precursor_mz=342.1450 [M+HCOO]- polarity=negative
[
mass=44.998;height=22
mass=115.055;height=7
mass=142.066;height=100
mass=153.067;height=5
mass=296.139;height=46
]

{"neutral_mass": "297.1477", "candidate_formulas": "C12H20ClN7 (-0.2 ppm), C12H19F4N3O (+1.3 ppm), C17H19N3O2 (-3.1 ppm); 11 CHNOPSFCl formulas within 5 ppm", "formula": "C17H19N3O2", "smiles": "O=C(NCC(=O)N1CCCC1)Nc1ccc2ccccc2c1", "instrument": "Orbitrap ID-X, MSn scans merged into one pseudo-MS2", "collision_energy": "stepped or merged NCE 15/20/40/60"}
